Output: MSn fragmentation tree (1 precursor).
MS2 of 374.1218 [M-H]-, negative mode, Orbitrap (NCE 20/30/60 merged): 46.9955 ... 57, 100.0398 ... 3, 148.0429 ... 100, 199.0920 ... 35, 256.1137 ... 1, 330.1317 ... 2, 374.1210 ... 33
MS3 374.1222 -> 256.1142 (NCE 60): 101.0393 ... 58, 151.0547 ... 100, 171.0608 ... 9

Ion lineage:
C20H21FNO3S- -(C4H6O2S)-> C16H15FNO-
formula: C20H22FNO3S
smiles: CSCCC(NC(=O)C(C)c1ccc(-c2ccccc2)c(F)c1)C(=O)O
name: Flurbiprofen L-methionine
